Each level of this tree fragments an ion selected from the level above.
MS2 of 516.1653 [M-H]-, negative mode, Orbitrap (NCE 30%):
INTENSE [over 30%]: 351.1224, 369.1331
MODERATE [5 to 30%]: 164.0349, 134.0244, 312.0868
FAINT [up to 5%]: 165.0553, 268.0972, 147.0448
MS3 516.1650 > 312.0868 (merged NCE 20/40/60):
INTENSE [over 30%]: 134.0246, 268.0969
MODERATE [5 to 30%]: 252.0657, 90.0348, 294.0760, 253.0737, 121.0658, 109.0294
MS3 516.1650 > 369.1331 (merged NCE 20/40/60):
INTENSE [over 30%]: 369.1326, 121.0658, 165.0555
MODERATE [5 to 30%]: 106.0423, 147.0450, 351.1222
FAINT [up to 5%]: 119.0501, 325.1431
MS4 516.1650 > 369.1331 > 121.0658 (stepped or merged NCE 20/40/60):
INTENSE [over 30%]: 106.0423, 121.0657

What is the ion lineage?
C29H26NO8- -(C12H12O3)-> C17H14NO5-
C29H26NO8- -(C8H5NO2)-> C21H21O6- -(C13H12O5)-> C8H9O-
Q: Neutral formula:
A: C29H27NO8
Q: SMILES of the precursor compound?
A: c1cc(C(=O)c2ccc(OCc3ccc4c(=O)[nH]oc4c3)c(CCC(=O)O)c2)c(O)cc1OC1CCCC1
